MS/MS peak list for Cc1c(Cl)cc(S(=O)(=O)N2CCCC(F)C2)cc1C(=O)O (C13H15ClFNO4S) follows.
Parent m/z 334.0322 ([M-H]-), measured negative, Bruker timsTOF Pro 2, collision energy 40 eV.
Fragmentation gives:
[82.961,123]
[166.034,999]
[187.970,20]
Ion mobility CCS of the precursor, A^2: 173.2
